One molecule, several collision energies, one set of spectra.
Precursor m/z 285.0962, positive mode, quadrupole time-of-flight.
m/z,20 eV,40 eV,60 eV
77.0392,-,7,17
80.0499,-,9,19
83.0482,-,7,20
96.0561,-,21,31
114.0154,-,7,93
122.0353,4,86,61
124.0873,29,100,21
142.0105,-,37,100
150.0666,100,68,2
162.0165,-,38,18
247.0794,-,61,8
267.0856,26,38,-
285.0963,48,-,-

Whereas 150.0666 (C7H8N3O+) is the most intense fragment under gentle conditions, 142.0105 (C6H2F2NO+) prevails under harsh ones.
Precursor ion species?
[M+H]+
Exercise: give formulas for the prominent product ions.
267.0856 C12H10F3N4+; 247.0794 C12H9F2N4+; 162.0165 C6H3F3NO+; 150.0666 C7H8N3O+; 142.0105 C6H2F2NO+; 124.0873 C6H10N3+; 122.0353 C5H4N3O+; 114.0154 C5H2F2N+
Give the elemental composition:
C12H11F3N4O
Assigned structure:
O=C(Nc1cc(C2CC2)n[nH]1)c1ccc(C(F)(F)F)[nH]1
